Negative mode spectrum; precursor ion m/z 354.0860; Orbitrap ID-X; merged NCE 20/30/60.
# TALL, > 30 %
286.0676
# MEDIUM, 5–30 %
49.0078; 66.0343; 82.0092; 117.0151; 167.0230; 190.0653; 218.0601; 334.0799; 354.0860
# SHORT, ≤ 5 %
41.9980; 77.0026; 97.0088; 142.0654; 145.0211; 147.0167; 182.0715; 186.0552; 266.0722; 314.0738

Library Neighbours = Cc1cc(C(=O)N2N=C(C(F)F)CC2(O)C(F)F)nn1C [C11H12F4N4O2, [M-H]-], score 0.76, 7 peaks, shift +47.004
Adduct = [M-H]-
Formula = C16H13F4N3O2
Groups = amide; alcohol; benzene ring
Smiles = O=C(c1ccccc1-n1cccc1)N1N=C(C(F)F)CC1(O)C(F)F
